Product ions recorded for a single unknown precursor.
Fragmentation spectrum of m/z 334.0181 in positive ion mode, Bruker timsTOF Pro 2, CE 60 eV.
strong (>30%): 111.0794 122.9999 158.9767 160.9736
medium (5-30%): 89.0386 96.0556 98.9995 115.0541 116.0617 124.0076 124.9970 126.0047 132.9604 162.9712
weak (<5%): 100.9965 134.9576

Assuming [M+H]+, subtracting the adduct gives 334.0181 - 1.0073 = 333.0108 Da for the neutral.
91 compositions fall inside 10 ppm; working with C12H13Cl2N3O2S (+0.8 ppm; RDBE 7).
Assigned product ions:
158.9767 C7H5Cl2+, loss of C5H9N3O2S
124.0076 C7H5Cl+, loss of C5H9ClN3O2S
122.9999 C7H4Cl+, loss of C5H10ClN3O2S
96.0556 C4H6N3+, loss of C8H8Cl2O2S
89.0386 C7H5+, loss of C5H9Cl2N3O2S
Proposed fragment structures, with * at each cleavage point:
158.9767 *Cc1c(Cl)cccc1Cl
96.0556 *c1n[nH]c(CC)n1
We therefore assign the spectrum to CCc1nc(CS(=O)(=O)Cc2c(Cl)cccc2Cl)n[nH]1, a compound of formula C12H13Cl2N3O2S.
